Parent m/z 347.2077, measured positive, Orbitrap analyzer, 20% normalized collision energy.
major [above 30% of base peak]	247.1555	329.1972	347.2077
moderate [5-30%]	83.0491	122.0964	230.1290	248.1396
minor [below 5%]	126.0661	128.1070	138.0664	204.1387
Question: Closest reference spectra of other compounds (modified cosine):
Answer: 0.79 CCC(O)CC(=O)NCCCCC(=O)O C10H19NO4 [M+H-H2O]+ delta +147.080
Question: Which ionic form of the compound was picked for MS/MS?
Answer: [M+H]+
Question: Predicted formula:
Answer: C18H26N4O3
Question: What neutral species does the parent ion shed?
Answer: H2O (water) to 329.1972
Question: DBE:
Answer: 8
Question: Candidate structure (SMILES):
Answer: COc1ccnc(NCC23CC(NC(=O)C4CC4C)(C2)C(C)(C)O3)n1
